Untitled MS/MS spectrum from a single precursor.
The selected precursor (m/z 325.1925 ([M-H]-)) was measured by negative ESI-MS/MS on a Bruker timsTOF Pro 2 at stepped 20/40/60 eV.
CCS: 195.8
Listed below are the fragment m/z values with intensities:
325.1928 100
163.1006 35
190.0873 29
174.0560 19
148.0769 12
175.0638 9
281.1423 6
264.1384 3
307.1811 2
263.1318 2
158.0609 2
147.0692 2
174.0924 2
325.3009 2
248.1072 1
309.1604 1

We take [M-H]-, so the intact neutral weighs 325.1925 + 1.0073 = 326.1998 Da.
Searched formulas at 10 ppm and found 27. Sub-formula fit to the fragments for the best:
C12H28ClFN6O +0.2 ppm, 84%
C20H26N2O2 +1.1 ppm, 99%
C17H27FN2O3 -2.4 ppm, 78%
C15H27ClN6 +3.7 ppm, 80%
C10H27FN8OS -4.5 ppm, 77%
best_formula=C20H26N2O2 ppm_error=+1.1 rdbe=9
How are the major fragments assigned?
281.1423 C18H19NO2-, loss of C2H6N
190.0873 C11H12NO2-, loss of C9H13N
175.0638 C10H9NO2-, loss of C10H16N
174.0560 C10H8NO2-, loss of C10H17N
163.1006 C10H13NO-, loss of C10H12NO
148.0769 C9H10NO-, loss of C11H15NO
Annotated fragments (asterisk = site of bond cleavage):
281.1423 *Cc1ccc(C(=O)Nc2cc(C(C)(C)C)ccc2O)cc1
190.0873 *C(=O)Nc1cc(C(C)(C)C)ccc1O
Candidate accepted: CN(C)Cc1ccc(C(=O)Nc2cc(C(C)(C)C)ccc2O)cc1, C20H26N2O2.
